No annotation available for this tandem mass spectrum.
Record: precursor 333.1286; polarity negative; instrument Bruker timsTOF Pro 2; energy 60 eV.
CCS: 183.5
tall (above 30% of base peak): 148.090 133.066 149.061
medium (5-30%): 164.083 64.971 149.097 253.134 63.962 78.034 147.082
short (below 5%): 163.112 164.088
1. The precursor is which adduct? [M-H]-
2. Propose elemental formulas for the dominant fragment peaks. 149.097 C10H13O-; 148.090 C10H12O-; 64.971 HO2S-
3. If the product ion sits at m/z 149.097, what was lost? C7H8N2O2S
4. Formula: C17H22N2O3S
5. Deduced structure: C(C)(C)c1cc(S(=O)(=O)NCc2ccncc2)c(C)cc1OC
